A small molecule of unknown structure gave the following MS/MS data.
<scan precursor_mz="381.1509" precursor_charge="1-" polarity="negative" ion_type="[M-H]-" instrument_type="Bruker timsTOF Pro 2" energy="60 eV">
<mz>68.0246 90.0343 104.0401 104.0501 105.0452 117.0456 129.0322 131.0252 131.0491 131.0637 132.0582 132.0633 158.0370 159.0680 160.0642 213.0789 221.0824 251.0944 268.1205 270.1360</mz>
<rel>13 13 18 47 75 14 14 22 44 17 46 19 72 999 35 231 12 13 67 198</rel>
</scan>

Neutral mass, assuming [M-H]-: 381.1509 + 1.0073 = 382.1582 Da.
For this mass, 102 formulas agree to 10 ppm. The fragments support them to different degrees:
C16H23FN6O2S -1.4 ppm, 99%
C19H22N6OS +1.6 ppm, 100%
C18H24ClFN4O2 +2.6 ppm, 99%
Consensus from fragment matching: C19H22N6OS (+1.6 ppm error, RDBE 12).
Diagnostic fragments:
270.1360 C14H16N5O-, loss of C5H5NS
268.1205 C14H14N5O-, loss of C5H7NS
213.0789 C11H9N4O-, loss of C8H12N2S
159.0680 C8H7N4-, loss of C11H14N2OS
131.0491 C9H7O-, loss of C10H14N6S
105.0452 C6H5N2-, loss of C13H16N4OS
104.0501 C7H6N-, loss of C12H15N5OS
Fragment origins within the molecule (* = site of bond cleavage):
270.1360 *N1CCC(C(=O)Nc2ccc(-n3nccn3)cc2)CC1
268.1205 *N1CCC(C(=O)Nc2ccc(-n3nccn3)cc2)CC1
159.0680 *Nc1ccc(-n2nccn2)cc1
Final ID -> Cc1nc(CN2CCC(C(=O)Nc3ccc(-n4nccn4)cc3)CC2)cs1 | C19H22N6OS
